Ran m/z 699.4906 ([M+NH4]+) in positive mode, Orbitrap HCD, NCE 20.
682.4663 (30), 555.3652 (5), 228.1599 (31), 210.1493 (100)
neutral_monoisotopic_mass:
681.4564
Anyone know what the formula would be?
C36H63N3O9
Annotate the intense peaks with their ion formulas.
682.4663 C36H64N3O9+
Chemical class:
Peptidomimetics / Depsipeptides
Functional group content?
lactone; lactam
Connectivity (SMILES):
CCC(C)C1C(=O)OC(C(C)C)C(=O)N(C)C(C(C)CC)C(=O)OC(C(C)C)C(=O)N(C)C(C(C)CC)C(=O)OC(C(C)C)C(=O)N1C
Which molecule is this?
Enniatin A
Known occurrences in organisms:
Fusarium oxysporum, Fusarium acuminatum
